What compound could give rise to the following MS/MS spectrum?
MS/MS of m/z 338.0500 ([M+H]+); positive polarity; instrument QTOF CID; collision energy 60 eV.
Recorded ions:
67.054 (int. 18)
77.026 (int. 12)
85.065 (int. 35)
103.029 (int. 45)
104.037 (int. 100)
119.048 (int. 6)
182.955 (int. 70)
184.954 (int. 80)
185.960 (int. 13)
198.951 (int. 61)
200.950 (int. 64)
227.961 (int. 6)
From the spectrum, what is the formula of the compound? C14H16BrN3O2. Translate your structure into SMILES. CCOC1(c2nc(-c3ccncc3Br)no2)CCCC1.
